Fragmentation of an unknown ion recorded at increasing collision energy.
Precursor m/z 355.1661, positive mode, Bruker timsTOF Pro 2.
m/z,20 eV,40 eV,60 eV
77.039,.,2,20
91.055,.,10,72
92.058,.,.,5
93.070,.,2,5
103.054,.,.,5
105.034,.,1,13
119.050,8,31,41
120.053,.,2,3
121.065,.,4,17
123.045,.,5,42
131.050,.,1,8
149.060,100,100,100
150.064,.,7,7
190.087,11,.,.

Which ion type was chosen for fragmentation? [M+H]+. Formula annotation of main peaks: 190.087 C11H12NO2+; 149.060 C9H9O2+; 123.045 C7H7O2+; 121.065 C8H9O+; 119.050 C8H7O+; 105.034 C7H5O+; 91.055 C7H7+; 77.039 C6H5+. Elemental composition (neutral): C20H22N2O4. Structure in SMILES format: Cc1ccccc1C(=O)NCCC(=O)NCc1ccc2c(c1)OCCO2.
